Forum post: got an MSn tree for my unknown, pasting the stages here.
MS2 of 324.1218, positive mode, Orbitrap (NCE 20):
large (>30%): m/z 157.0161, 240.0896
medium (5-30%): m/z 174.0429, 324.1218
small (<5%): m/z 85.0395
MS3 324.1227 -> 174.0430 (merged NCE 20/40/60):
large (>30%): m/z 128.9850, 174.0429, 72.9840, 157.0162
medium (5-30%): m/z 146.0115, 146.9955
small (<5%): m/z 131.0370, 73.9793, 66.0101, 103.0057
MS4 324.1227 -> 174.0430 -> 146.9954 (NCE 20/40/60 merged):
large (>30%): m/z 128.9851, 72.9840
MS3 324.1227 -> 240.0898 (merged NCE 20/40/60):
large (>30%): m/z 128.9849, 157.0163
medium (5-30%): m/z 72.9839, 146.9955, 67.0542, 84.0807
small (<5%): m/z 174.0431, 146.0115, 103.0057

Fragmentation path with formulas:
C14H19ClN5O2+ -(C8H10N2O)-> C6H9ClN3O+
C14H19ClN5O2+ -(C3H4N2O)-> C11H15ClN3O+
Adduct	[M+H]+
Formula	C14H18ClN5O2
Smiles	O=C(NC1CCCC1Oc1cn[nH]c1)c1c(Cl)cnn1CC
